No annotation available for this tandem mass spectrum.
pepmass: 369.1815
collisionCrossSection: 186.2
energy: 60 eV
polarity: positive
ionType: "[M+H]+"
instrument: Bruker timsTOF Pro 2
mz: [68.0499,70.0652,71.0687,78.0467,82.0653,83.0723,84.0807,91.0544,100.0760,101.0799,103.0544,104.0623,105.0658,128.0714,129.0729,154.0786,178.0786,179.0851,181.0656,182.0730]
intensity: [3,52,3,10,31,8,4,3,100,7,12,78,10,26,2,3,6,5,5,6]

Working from [M+H]+: M = 369.1815 - 1.0073 = 368.1742 Da.
70 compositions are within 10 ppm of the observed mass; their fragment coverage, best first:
C21H24N2O4 +1.7 ppm, 97%
C16H25ClN6O2 +4.0 ppm, 94%
C15H25N6O3P +4.5 ppm, 94%
C14H21FN8O3 +5.9 ppm, 94%
C14H24N8O2S -0.2 ppm, 93%
C21H24N2O4 accounts for the largest share of fragment intensity and is selected (+1.7 ppm, RDBE 11).
Annotated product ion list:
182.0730 C13H10O+, loss of C8H15N2O3
178.0786 C14H10+, loss of C7H15N2O4
128.0714 C6H10NO2+, loss of C15H15NO2
104.0623 C8H8+, loss of C13H17N2O4
103.0544 C8H7+, loss of C13H18N2O4
100.0760 C5H10NO+, loss of C16H15NO3
82.0653 C5H8N+, loss of C16H17NO4
78.0467 C6H6+, loss of C15H19N2O4
70.0652 C4H8N+, loss of C17H17NO4; pyrrolinium (proline/pyrrolidine immonium)
Formula C21H24N2O4 - structure O=C(CN1CCCC1C(=O)O)NCc1ccc(COc2ccccc2)cc1.
